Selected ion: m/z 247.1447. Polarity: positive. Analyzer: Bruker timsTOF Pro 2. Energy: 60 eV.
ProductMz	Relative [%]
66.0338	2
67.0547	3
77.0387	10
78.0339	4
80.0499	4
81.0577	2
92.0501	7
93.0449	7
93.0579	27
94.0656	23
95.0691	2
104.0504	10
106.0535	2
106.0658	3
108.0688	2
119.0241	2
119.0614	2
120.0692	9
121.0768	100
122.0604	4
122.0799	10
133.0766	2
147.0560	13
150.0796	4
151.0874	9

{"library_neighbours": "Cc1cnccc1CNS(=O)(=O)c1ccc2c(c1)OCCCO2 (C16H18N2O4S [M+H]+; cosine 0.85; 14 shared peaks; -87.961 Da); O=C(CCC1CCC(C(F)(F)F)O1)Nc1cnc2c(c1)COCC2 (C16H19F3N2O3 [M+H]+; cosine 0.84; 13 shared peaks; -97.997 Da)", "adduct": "[M+H]+", "neutral_mass": "246.1368", "candidate_formulas": "C14H18N2O2 (+2.4 ppm), C9H19ClN6 (+5.9 ppm), C7H15FN8O (+8.7 ppm); 8 CHNOPSFCl formulas within 10 ppm", "formula": "C14H18N2O2", "precursor_ion": "C14H19N2O2+", "fragments": "121.0768 C7H9N2+; 94.0656 C6H8N+; 93.0579 C6H7N+", "smiles": "CC1(C)CC1C(=O)Nc1cnc2c(c1)COCC2", "name": "(1S)-2,2-dimethyl-N-{5H,7H,8H-pyrano[4,3-b]pyridin-3-yl}cyclopropane-1-carboxamide"}
